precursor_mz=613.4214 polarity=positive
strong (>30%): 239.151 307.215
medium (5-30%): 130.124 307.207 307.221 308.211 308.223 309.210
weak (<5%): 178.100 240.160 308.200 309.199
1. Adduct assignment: [2M+H]+
2. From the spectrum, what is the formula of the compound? C16H26N4O2
3. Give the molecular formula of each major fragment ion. 307.215 C16H27N4O2+; 239.151 C11H19N4O2+; 130.124 C7H16NO+
4. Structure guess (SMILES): CC(C1CC1)n1cc(NC(=O)N2CCC(C)(CO)CC2)cn1
5. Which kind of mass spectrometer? Bruker timsTOF Pro 2
6. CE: 40 eV
7. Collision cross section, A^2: 265.4
